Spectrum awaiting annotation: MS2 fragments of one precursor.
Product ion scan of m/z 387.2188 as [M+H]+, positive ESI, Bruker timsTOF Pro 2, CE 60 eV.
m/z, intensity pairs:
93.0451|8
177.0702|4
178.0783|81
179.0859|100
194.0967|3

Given [M+H]+, one obtains M = 387.2188 - 1.0073 = 386.2115 Da.
Exam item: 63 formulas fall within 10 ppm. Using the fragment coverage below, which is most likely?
C21H27FN4O2 -0.7 ppm, 100%
C22H31N2O2P -2.0 ppm, 100%
C24H26N4O +2.2 ppm, 100%
C23H31ClN2O -2.5 ppm, 98%
C24H34S2 +3.4 ppm, 92%
Parsimony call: C24H26N4O (+2.2 ppm, RDBE 14) beats C21H27FN4O2, which covers the fragments equally but needs more heteroatom kinds.
Main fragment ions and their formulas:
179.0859 C14H11+, loss of C10H16N4O
178.0783 C14H10+, loss of C10H17N4O
177.0702 C14H9+, loss of C10H18N4O
93.0451 C5H5N2+, loss of C19H22N2O
Cleaved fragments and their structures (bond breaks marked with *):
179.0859 *Cc1ccc(-c2ccccc2C*)cc1
178.0783 *Cc1ccc(-c2ccccc2C*)cc1
177.0702 *Cc1ccc(-c2ccccc2C*)cc1
93.0451 *c1cnc(C)cn1
Taken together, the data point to Cc1cnc(C(=O)NCc2ccccc2-c2ccc(CN3CCCC3)cc2)cn1 (C24H26N4O).
